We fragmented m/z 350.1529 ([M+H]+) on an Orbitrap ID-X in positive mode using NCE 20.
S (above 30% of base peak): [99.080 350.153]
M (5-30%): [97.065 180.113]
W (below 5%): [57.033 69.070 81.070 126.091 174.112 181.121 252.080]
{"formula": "C17H23N3O3S", "groups": "sulfonamide; benzene ring; pyrazole", "smiles": "Cc1ccc(C)c(S(=O)(=O)Nc2cnn(CC3CCOCC3)c2)c1"}
